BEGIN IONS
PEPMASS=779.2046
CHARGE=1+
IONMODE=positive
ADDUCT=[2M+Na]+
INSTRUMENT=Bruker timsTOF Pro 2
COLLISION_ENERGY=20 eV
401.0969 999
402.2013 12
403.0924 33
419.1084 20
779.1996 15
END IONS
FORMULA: C18H22N2O3S2
RDBE: 9
